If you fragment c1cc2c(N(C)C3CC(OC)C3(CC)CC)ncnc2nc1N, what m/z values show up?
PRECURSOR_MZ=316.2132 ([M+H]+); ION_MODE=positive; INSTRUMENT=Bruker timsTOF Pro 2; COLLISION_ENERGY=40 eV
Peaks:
Intense (> 30 %): 161.0829 [C8H9N4+], 176.0938 [C8H10N5+]
Moderate (5–30 %): 67.0554 [C5H7+], 81.0708 [C6H9+], 109.1018 [C8H13+], 149.0830, 190.1095 [C9H12N5+], 202.1095 [C10H12N5+]
